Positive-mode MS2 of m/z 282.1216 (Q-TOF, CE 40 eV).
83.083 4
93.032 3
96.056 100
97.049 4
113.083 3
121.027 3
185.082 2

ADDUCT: [M+Na]+
NEUTRAL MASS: 259.1321
FORMULA: C14H17N3O2
PRECURSOR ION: C14H17N3NaO2+
FRAGMENTS: 96.056 C4H6N3+
SMILES: Cc1ccc(OCC(=O)Nc2c[nH]nc2C)cc1C
NAME: 2-(3,4-dimethylphenoxy)-N-(3-methyl-1H-pyrazol-4-yl)acetamide
